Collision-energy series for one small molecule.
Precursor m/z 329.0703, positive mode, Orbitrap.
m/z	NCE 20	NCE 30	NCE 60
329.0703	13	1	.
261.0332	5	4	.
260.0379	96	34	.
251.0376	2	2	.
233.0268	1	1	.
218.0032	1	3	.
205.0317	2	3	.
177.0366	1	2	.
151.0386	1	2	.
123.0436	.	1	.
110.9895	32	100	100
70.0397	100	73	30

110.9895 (C5H3OS+) becomes the base peak at high energy, while 70.0397 (C2H4N3+) holds that role at low energy.
1. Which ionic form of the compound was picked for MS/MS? [M+H]+
2. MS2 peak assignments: 260.0379 C13H10NO3S+; 110.9895 C5H3OS+; 70.0397 C2H4N3+
3. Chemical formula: C15H12N4O3S
4. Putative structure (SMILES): COc1cc(C=Nn2cnnc2)ccc1OC(=O)c1cccs1
